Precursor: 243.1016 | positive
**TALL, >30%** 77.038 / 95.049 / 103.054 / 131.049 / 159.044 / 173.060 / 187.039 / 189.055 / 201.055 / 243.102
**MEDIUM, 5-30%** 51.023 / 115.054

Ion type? [M+H-H2O]+. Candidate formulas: C15H16O4 (+0.1 ppm), C6H18FN4O4P (-0.3 ppm), C13H18F2OS (+0.9 ppm); 10 CHNOPSFCl formulas within 5 ppm. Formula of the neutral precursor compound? C15H16O4. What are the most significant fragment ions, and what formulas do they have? 201.055 C12H9O3+; 189.055 C11H9O3+; 187.039 C11H7O3+; 173.060 C11H9O2+; 159.044 C10H7O2+; 131.049 C9H7O+; 103.054 C8H7+; 77.038 C6H5+. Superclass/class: Phenylpropanoids and polyketides / Coumarins and derivatives. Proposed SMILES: COc1ccc2ccc(=O)oc2c1CC=C(C)CO. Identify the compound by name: Micromarin F. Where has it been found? Micromelum minutum. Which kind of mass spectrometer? Orbitrap ID-X, MSn scans merged into one pseudo-MS2. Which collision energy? merged NCE 20/30/40/60.
